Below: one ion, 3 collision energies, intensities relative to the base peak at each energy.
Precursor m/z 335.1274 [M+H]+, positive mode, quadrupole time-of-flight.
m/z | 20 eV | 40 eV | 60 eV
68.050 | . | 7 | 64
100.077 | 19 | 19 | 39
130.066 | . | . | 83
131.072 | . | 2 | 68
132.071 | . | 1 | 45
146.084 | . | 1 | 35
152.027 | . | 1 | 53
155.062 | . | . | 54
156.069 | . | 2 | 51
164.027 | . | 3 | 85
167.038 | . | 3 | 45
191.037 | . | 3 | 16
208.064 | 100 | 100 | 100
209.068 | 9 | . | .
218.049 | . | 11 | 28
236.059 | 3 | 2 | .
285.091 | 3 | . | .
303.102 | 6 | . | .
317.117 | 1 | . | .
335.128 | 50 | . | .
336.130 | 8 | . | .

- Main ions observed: 218.049 C11H9ClN3+, 208.064 C10H11ClN3+, 191.037 C10H8ClN2+, 156.069 C10H8N2+, 100.077 C5H10NO+, 68.050 C4H6N+
- what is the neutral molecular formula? C16H19ClN4O2
- 2D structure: N(C(=O)C1CC(OC)CN1)c1cc(C)n(-c2cccc(Cl)c2)n1
- Substance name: (2R,4S)-N-[1-(3-chlorophenyl)-5-methyl-1H-pyrazol-3-yl]-4-methoxypyrrolidine-2-carboxamide
